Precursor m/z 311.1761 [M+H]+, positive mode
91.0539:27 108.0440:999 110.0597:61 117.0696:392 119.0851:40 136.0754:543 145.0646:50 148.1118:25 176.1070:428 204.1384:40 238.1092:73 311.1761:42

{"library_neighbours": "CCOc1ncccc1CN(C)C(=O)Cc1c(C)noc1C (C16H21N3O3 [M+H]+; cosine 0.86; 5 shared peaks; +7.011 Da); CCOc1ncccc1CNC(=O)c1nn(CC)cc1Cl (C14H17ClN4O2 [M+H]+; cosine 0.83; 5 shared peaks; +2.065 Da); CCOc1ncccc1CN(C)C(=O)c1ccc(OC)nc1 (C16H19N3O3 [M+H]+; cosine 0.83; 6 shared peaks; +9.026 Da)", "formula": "C19H22N2O2", "fragments": "238.1092 C15H14N2O+; 176.1070 C11H14NO+; 136.0754 C8H10NO+; 117.0696 C9H9+; 108.0440 C6H6NO+", "groups": "amide; benzene ring; pyridine", "smiles": "CCOc1ncccc1CN(C)C(=O)C1(c2ccccc2)CC1", "name": "N-[(2-ETHOXYPYRIDIN-3-YL)METHYL]-N-METHYL-1-PHENYLCYCLOPROPANE-1-CARBOXAMIDE", "instrument": "Orbitrap ID-X", "collision_energy": "NCE 30"}
